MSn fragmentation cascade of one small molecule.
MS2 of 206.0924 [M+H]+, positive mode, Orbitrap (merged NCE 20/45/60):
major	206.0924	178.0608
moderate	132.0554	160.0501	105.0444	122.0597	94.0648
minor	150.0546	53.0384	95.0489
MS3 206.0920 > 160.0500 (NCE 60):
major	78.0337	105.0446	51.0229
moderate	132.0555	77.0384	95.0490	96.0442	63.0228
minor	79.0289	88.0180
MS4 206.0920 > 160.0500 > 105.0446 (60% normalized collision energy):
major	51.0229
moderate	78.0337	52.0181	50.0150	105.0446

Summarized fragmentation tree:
C10H12N3O2+ -(C2H6O)-> C8H6N3O+ -(C2HNO)-> C6H5N2+
{"formula": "C10H11N3O2", "smiles": "CCn1ncc2cc(C(=O)O)c(C)nc21"}
